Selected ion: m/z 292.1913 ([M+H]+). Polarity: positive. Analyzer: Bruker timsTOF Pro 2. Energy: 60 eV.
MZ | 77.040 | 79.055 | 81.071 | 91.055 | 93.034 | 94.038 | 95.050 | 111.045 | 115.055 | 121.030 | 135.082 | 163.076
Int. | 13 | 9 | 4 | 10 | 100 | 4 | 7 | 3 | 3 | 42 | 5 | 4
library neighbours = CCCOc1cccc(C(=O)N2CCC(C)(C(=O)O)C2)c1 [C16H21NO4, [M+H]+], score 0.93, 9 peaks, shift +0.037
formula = C17H25NO3
smiles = CCCOc1cccc(C(=O)NCC2(COC)CCC2)c1
name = N-{[1-(methoxymethyl)cyclobutyl]methyl}-3-propoxybenzamide
